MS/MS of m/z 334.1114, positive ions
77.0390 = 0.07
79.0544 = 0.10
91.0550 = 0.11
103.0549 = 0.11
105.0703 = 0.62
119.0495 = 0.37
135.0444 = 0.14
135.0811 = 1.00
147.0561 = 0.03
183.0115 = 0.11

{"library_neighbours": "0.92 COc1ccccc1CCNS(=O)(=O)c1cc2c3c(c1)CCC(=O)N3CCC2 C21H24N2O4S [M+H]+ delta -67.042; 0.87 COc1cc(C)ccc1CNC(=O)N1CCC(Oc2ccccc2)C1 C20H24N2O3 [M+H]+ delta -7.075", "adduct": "[M+H]+", "neutral_mass": "333.1035", "candidate_formulas": "C11H18F3NO7 (+1.8 ppm), C17H19NO4S (+1.9 ppm), C20H16ClN3 (+2.5 ppm), C10H14ClF2N9 (+3.7 ppm); 69 CHNOPSFCl formulas within 10 ppm", "formula": "C17H19NO4S", "fragments": "183.0115 C8H7O3S+; 135.0811 C9H11O+; 119.0495 C8H7O+; 105.0703 C8H9+; 103.0549 C8H7+; 91.0550 C7H7+; 79.0544 C6H7+; 77.0390 C6H5+", "smiles": "COc1ccccc1CCNS(=O)(=O)c1ccc2c(c1)CCO2", "instrument": "Bruker timsTOF Pro 2", "collision_energy": "40 eV", "ccs": "172.1"}
